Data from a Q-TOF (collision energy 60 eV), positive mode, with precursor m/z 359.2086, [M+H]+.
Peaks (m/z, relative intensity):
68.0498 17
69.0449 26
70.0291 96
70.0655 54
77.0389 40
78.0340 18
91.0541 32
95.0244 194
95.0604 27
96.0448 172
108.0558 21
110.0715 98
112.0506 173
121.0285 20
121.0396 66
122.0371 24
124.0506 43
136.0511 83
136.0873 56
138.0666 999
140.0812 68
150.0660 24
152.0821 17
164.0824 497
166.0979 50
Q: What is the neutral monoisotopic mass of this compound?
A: 358.2005
Q: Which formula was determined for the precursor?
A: C19H27N4O3+
Q: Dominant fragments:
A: 164.0824 C8H10N3O+, 140.0812 C6H10N3O+, 138.0666 C6H8N3O+, 136.0511 C6H6N3O+, 121.0396 C6H5N2O+, 110.0715 C5H8N3+, 95.0244 C4H3N2O+, 70.0291 C3H4NO+
Q: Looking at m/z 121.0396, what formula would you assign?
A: C6H5N2O+
Q: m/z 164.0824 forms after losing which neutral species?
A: C11H17NO2
Q: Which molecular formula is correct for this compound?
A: C19H26N4O3
Q: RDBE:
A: 9
Q: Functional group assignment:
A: methoxy, tertiary amine, aniline nitrogen, benzene ring, piperazine, pyrimidine
Q: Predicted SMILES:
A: CCOc1ccnc(N2CCN(CCOc3ccccc3OC)CC2)n1
